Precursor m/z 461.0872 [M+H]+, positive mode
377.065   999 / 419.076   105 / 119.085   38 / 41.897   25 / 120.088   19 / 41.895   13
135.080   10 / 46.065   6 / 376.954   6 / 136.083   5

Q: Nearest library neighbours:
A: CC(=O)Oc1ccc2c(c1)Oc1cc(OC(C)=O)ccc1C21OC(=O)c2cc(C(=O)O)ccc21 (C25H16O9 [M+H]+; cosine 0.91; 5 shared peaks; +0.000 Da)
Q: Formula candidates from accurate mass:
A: C22H16F3N2O4P (-0.1 ppm), C25H16O9 (+1.1 ppm), C19H17N4O8P (+3.3 ppm); 219 CHNOPSFCl formulas within 5 ppm
Q: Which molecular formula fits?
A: C25H16O9
Q: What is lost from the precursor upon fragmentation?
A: C2H2O (ketene) to 419.076
Q: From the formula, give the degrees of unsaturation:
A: 18
Q: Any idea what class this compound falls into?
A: 1-benzopyrans
Q: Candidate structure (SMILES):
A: c1cc(C(=O)O)cc2c1C(=O)OC21c2ccc(OC(C)=O)cc2Oc2cc(OC(C)=O)ccc21
Q: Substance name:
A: 6-Carboxyfluorescein diacetate
Q: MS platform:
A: Orbitrap ID-X
Q: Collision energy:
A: 30% (normalized)
